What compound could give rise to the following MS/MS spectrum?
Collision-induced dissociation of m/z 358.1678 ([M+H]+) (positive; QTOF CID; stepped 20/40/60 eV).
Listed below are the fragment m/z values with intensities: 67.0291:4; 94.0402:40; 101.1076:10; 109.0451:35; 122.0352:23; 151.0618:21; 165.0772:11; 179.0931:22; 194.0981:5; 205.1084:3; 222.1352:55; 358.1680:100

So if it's [M+H]+, the molecule itself is 358.1678 - 1.0073 = 357.1605 Da.
Of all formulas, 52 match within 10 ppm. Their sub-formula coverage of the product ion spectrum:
C18H20FN5O2 +1.2 ppm, 100%
C13H23F4N5S -1.4 ppm, 100%
C15H21F2N5O3 -2.0 ppm, 100%
C13H21ClFN9 +3.6 ppm, 100%
Fragment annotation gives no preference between C18H20FN5O2 and C13H23F4N5S; C18H20FN5O2 is the formula (+1.2 ppm, RDBE 11).
Reading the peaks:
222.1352 C10H16N5O+, loss of C8H5FO
194.0981 C11H13FNO+, loss of C7H8N4O
179.0931 C8H11N4O+, loss of C10H10FNO
165.0772 C7H9N4O+, loss of C11H12FNO
151.0618 C6H7N4O+, loss of C12H14FNO
122.0352 C5H4N3O+, loss of C13H17FN2O
109.0451 C7H6F+, loss of C11H15N5O2; fluorobenzyl
101.1076 C5H13N2+, loss of C13H8FN3O2
94.0402 C4H4N3+, loss of C14H17FN2O2
Structural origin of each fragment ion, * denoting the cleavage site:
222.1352 *N1CCCN(C(=O)c2nccnc2N)CC1
122.0352 *C(=O)c1nccnc1N
109.0451 *Cc1cccc(F)c1
101.1076 *N1CCCN(*)CC1
Result: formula C18H20FN5O2, SMILES Nc1nccnc1C(=O)N1CCCN(C(=O)Cc2cccc(F)c2)CC1
